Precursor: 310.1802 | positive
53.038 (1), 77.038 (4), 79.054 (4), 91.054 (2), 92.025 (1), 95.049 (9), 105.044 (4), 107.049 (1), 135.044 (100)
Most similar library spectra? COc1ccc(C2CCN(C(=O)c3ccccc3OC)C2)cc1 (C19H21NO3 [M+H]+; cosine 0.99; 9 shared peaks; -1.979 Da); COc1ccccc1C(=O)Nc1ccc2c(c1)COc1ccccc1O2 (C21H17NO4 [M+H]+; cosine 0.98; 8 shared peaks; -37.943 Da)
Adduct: [M+H]+
Possible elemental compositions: C20H23NO2 (+0.1 ppm), C13H23N7S (-2.1 ppm), C15H24ClN5 (+2.9 ppm), C17H24FNO3 (-3.6 ppm); 11 CHNOPSFCl formulas within 5 ppm
Identify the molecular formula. C20H23NO2
Main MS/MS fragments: 135.044 C8H7O2+, 95.049 C6H7O+, 79.054 C6H7+, 77.038 C6H5+
Substructure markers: 135.044 = methylenedioxybenzyl or methoxybenzoyl, 91.054 = benzyl/tropylium, 77.038 = phenyl
Which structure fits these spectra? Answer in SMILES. COc1ccccc1C(=O)N1CCC(Cc2ccccc2)CC1
Instrument: Orbitrap ID-X
Collision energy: NCE 60%
